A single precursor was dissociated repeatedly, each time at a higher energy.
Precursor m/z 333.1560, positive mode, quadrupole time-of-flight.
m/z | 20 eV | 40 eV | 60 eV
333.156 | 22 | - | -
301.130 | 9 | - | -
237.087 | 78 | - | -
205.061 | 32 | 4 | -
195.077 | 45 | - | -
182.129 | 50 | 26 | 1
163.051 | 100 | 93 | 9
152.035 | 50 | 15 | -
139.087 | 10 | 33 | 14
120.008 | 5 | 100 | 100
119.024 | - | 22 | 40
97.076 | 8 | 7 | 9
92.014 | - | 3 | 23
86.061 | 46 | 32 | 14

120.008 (C6H2NO2+) becomes the base peak at high energy, while 163.051 (C8H7N2O2+) holds that role at low energy.
adduct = [M+H]+
fragments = 237.087 C11H13N2O4+, 205.061 C10H9N2O3+, 195.077 C9H11N2O3+, 182.129 C9H16N3O+, 163.051 C8H7N2O2+, 152.035 C7H6NO3+, 139.087 C7H11N2O+, 120.008 C6H2NO2+
formula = C16H20N4O4
smiles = COC(=O)c1ccc(C(=O)N2CCOCC2c2c(C)n[nH]c2C)[nH]1
name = methyl 5-[3-(3,5-dimethyl-1H-pyrazol-4-yl)morpholine-4-carbonyl]-1H-pyrrole-2-carboxylate
